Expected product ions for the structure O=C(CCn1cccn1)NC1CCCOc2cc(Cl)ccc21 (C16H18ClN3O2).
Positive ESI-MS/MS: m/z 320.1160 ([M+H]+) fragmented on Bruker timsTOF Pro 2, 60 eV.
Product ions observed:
**abundant (over 30%)** 117.071 [C9H9+],125.016 [C7H6Cl+],131.050 [C9H7O+],141.011 [C7H6ClO+],145.066 [C10H9O+],146.073
**less abundant (5 to 30%)** 69.045 [C3H5N2+],77.039 [C6H5+],89.039 [C7H5+],91.055 [C7H7+],103.055 [C8H7+],115.055 [C9H7+],127.055 [C10H7+],128.062 [C10H8+]
**low abundance (up to 5%)** 72.045 [C3H6NO+],99.000 [C5H4Cl+],113.016 [C6H6Cl+],129.070 [C10H9+]
CCS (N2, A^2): 178.6
